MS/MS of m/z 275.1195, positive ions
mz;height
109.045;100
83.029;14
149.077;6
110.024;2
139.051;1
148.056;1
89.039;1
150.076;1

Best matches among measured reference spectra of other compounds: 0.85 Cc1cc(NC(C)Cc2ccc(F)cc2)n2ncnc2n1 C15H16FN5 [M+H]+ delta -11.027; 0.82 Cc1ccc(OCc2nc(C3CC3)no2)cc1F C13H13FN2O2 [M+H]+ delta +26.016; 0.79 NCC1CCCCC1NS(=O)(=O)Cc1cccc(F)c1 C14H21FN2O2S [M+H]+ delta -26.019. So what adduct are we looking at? [M+H]+. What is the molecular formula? C15H15FN2O2. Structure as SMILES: c1ccc(F)c(CN(C(=O)c2cc(C)on2)C2CC2)c1. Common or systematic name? N-cyclopropyl-N-[(2-fluorophenyl)methyl]-5-methyl-1,2-oxazole-3-carboxamide. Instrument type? Bruker timsTOF Pro 2. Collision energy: 20/40/60 eV combined. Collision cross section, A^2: 158.1.
